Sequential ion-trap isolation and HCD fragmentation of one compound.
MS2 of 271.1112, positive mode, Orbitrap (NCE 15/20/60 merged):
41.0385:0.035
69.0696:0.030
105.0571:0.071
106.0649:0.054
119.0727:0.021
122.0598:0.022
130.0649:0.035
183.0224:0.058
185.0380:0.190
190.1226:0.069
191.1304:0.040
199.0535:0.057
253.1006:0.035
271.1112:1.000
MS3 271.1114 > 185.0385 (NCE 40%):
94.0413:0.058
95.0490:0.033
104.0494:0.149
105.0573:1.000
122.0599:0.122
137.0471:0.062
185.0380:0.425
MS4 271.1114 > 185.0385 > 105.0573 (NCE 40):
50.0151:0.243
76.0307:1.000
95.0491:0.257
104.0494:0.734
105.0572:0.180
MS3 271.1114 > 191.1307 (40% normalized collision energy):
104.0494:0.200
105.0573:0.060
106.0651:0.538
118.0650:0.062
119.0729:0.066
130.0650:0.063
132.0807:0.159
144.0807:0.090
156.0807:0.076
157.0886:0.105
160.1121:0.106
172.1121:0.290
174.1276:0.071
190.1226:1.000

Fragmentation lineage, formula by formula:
C12H19N2O3S+ -(C5H10O)-> C7H9N2O2S+ -(H2NO2S)-> C7H7N+
C12H19N2O3S+ -(H2NO2S)-> C12H17NO+
{"adduct": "[M+H]+", "formula": "C12H18N2O3S", "smiles": "NS(=O)(=O)c1ccc(N2CCC(CO)CC2)cc1"}
